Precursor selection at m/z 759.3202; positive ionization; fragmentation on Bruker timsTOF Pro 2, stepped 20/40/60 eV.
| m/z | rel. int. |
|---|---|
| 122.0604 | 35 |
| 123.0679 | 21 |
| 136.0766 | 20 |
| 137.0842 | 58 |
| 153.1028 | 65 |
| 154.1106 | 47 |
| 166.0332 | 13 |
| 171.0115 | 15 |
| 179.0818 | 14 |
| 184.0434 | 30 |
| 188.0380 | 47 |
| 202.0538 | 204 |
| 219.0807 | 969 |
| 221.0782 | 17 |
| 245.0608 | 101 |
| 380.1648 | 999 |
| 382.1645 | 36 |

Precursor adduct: [2M+H]+. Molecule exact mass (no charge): 379.1566. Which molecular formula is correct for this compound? C18H25N3O4S. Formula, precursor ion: C36H51N6O8S2+. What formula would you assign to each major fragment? 202.0538 C8H12NO3S+, 188.0380 C7H10NO3S+, 184.0434 C8H10NO2S+, 153.1028 C8H13N2O+, 122.0604 C7H8NO+. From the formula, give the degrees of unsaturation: 8. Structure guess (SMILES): CNC(=O)C1CCS(=O)(=O)C12CN(C(=O)NCCc1cccc(C)c1)C2.
